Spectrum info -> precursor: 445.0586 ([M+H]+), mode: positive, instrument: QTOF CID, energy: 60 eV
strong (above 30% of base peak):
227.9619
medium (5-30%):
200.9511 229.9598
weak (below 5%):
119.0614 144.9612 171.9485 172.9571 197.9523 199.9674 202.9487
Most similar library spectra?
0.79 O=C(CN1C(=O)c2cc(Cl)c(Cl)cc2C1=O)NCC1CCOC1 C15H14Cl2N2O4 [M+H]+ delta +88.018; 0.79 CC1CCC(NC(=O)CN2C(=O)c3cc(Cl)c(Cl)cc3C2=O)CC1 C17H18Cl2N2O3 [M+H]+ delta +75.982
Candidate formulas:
C19H14Cl2N6O3 (+2.0 ppm), C18H17FO10S (-3.0 ppm), C19H11ClF2N6O3 (-8.1 ppm); 391 CHNOPSFCl formulas within 10 ppm
Give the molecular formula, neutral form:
C19H14Cl2N6O3
Major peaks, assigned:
227.9619 C9H4Cl2NO2+; 200.9511 C8H3Cl2O2+; 197.9523 C8H2Cl2NO+
Structure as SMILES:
c1ccc(NC(=O)CN2C(=O)c3cc(Cl)c(Cl)cc3C2=O)cc1-c1nnnn1CC
